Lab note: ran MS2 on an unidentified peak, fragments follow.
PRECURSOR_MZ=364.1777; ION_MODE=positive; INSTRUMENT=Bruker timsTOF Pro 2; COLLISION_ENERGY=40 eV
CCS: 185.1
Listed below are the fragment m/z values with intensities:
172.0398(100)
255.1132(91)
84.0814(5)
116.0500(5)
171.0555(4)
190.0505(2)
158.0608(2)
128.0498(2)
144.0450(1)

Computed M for [M+H]+: 364.1777 - 1.0073 = 363.1704
Considering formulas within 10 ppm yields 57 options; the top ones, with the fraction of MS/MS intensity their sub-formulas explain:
C17H22FN5O3 -0.7 ppm, 100%
C18H26N3O3P -2.1 ppm, 100%
C20H21N5O2 +2.5 ppm, 100%
Tied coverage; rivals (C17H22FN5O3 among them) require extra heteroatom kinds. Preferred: C20H21N5O2, +2.5 ppm, RDBE 13.
With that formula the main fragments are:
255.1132 C15H15N2O2+, loss of C5H7N3
172.0398 C10H6NO2+, loss of C10H16N4
171.0555 C10H7N2O+, loss of C10H15N3O
116.0500 C8H6N+, loss of C12H16N4O2
84.0814 C5H10N+, loss of C15H12N4O2
The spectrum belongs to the C20H21N5O2 compound O=C(c1cc2ccccc2[nH]c1=O)N1CCCC1Cn1cc(C2CC2)nn1.
Stereochemical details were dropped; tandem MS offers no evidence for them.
